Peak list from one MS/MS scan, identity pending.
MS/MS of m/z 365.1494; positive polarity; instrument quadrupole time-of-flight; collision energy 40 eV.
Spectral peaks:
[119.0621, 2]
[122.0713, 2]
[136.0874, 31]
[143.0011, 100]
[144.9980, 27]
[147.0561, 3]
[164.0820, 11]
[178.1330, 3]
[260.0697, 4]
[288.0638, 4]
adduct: [M+H]+
formula: C16H21ClN6O2
smiles: CC(C)n1nccc1C1NC(=O)CCC1NC(=O)c1nn(C)cc1Cl
